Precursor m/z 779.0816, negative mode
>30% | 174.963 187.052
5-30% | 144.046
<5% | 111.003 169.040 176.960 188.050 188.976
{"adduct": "[2M-H]-", "neutral_mass": "390.0441", "formula": "C18H15ClN2O4S", "smiles": "O=C(NCCS(=O)(=O)c1ccc(Cl)cc1)c1cc2ccccc2c(=O)[nH]1", "instrument": "Bruker timsTOF Pro 2", "collision_energy": "60 eV", "ccs": "251.9"}
